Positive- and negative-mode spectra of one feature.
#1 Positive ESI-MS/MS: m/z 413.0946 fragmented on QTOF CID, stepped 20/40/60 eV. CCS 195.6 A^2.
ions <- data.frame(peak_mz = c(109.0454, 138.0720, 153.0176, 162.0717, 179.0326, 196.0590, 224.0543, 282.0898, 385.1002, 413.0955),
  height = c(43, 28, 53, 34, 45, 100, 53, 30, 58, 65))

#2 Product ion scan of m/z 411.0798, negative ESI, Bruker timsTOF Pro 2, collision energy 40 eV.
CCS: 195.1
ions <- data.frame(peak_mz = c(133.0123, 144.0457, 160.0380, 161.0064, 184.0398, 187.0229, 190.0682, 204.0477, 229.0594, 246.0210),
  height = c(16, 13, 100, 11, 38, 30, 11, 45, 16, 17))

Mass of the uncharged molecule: 412.0873 from 413.0946 as [M+H]+, 412.0871 from 411.0798 as [M-H]-.
Formula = C19H16F4N2O2S
Fragments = from the [M-H]- precursor, 246.0210 C10H7F3NOS-, 229.0594 C10H8F3N2O-, 184.0398 C11H6NO2-, 160.0380 C7H5F3N-, 144.0457 C9H6NO-
Smiles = O=C(Nc1cccc(C(F)(F)F)c1)C1CSC(Cc2ccccc2F)C(=O)N1
